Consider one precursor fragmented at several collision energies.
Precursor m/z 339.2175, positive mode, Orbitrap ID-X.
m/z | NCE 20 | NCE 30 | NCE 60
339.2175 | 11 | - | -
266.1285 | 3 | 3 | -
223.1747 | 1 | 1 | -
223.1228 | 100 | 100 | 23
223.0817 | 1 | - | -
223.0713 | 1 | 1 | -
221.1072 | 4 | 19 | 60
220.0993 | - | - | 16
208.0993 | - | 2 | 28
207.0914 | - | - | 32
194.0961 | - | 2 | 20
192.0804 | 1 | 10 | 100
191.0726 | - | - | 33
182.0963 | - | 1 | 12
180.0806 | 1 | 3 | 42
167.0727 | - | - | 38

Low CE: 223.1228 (C15H15N2+) most intense. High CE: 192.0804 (C14H10N+) most intense.
1. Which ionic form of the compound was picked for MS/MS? [M+H]+
2. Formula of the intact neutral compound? C20H26N4O
3. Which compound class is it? Quinolines and derivatives / Indoloquinolines
4. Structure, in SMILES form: CCN(CC)C(=O)NC1C=C2c3cccc4[nH]cc(c34)CC2N(C)C1
5. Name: Lisuride
